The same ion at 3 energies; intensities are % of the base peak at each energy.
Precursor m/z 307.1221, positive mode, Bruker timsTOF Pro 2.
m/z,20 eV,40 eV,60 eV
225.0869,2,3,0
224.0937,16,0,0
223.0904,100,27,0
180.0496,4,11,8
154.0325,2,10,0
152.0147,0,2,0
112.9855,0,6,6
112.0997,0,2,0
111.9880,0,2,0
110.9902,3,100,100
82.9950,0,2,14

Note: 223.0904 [C11H15N2OS+] is the top peak at low CE, replaced by 110.9902 [C5H3OS+] once the energy is high.
adduct	[M+H]+
fragments	223.0904 C11H15N2OS+, 180.0496 C9H10NOS+, 154.0325 C7H8NOS+, 110.9902 C5H3OS+, 82.9950 C4H3S+
formula	C14H18N4O2S
smiles	Cc1nnc(C(C)N2CCN(C(=O)c3ccsc3)CC2)o1
name	1-[1-(5-methyl-1,3,4-oxadiazol-2-yl)ethyl]-4-(thiophene-3-carbonyl)piperazine
